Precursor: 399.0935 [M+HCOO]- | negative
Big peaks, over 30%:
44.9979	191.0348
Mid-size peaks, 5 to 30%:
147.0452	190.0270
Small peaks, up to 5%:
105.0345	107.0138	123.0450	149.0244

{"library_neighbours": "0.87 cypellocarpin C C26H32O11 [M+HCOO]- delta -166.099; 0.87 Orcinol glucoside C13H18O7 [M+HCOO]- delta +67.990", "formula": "C16H18O9", "class": "Organooxygen compounds / Carbohydrates and carbohydrate conjugates", "name": "Undulatoside A", "smiles": "Cc1cc(=O)c2c(O)cc(OC3OC(CO)C(O)C(O)C3O)cc2o1", "reported_from": "Sinoadina racemosa, Pancratium biflorum and others", "instrument": "Orbitrap ID-X", "collision_energy": "NCE 60%"}
